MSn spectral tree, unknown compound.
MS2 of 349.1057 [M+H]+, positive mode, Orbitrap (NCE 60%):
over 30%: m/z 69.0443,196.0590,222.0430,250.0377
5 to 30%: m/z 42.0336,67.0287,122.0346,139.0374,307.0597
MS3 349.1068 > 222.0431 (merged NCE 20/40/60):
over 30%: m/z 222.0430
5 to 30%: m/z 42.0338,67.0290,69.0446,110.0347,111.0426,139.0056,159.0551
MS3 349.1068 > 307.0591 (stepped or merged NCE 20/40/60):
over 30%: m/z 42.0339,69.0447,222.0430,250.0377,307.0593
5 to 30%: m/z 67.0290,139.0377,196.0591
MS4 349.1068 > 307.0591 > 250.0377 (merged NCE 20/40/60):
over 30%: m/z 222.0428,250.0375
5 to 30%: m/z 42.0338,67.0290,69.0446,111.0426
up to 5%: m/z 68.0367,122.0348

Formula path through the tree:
C16H18ClN4O3+ -(C3H6)-> C13H12ClN4O3+
1. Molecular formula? C16H17ClN4O3
2. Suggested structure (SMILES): c1ccc(Cl)c(Oc2nc3c(c(=O)n(C)c(=O)n3C)n2C(C)C)c1
